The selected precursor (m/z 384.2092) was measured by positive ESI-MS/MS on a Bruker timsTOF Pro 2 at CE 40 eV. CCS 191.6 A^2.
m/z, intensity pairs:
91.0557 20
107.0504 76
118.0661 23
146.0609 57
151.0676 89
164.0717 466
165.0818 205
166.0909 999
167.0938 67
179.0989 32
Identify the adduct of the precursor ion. [M+H]+. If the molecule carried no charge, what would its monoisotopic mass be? 383.2009. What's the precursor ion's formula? C22H27FN3O2+. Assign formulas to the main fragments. 179.0989 C10H12FN2+; 166.0909 C9H11FN2+; 165.0818 C9H10FN2+; 164.0717 C9H10NO2+; 151.0676 C8H8FN2+. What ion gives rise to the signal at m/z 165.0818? C9H10FN2+. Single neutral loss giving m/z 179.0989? C12H15NO2. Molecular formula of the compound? C22H26FN3O2. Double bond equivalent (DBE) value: 11. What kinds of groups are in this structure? amide; aniline nitrogen; benzene ring; aryl fluoride. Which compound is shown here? N-(cyclopropylmethyl)-2-{2-[(7-fluoro-4-methyl-1,2,3,4-tetrahydroquinoxalin-1-yl)methyl]phenoxy}acetamide. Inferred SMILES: CN1CCN(Cc2ccccc2OCC(=O)NCC2CC2)c2cc(F)ccc21.
